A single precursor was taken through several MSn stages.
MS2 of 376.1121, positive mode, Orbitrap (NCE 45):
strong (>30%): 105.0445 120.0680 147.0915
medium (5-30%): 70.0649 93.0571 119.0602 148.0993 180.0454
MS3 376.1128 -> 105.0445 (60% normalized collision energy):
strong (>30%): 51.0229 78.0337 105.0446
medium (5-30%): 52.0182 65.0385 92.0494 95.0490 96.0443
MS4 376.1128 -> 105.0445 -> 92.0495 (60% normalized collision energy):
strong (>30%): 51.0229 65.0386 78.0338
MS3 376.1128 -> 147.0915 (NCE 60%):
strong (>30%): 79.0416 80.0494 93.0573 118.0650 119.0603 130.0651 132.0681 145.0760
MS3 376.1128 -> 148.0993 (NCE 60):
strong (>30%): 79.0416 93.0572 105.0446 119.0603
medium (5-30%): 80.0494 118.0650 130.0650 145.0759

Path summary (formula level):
C18H19FN3O3S+ -(C12H14FNO3S)-> C6H5N2+
C18H19FN3O3S+ -(C9H8FNO3S)-> C9H11N2+
C18H19FN3O3S+ -(C9H7FNO3S)-> C9H12N2+
- So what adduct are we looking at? [M+H]+
- Which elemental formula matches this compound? C18H18FN3O3S
- Structural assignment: O=C1CCc2cc(S(=O)(=O)N3CCCC3c3cccnc3)c(F)cc2N1
